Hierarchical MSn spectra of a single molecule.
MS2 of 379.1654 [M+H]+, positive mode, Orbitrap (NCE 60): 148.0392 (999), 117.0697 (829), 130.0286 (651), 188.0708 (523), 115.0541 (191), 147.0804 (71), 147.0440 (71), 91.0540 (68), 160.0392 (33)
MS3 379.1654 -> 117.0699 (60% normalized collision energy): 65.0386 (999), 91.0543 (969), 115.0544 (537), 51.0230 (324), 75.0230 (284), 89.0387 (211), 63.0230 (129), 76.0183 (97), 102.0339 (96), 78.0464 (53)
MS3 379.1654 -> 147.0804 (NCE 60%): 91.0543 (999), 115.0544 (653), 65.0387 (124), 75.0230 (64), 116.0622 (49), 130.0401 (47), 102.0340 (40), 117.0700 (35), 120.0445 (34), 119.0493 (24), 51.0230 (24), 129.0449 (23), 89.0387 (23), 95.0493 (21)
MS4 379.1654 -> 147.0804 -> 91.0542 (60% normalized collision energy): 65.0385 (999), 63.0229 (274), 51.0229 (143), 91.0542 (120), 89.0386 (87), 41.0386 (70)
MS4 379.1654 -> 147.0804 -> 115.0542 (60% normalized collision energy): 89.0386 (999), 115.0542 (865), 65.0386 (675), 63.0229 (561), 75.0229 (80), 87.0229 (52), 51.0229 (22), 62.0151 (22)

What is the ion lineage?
C22H23N2O4+ -(C13H14N2O4)-> C9H9+
C22H23N2O4+ -(C12H12N2O3)-> C10H11O+ -(C3H4O)-> C7H7+
C22H23N2O4+ -(C12H12N2O3)-> C10H11O+ -(CH4O)-> C9H7+
{"formula": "C22H22N2O4", "smiles": "CC(C)(C(=O)NCc1cccc2c1CCOC2)N1C(=O)c2ccccc2C1=O"}
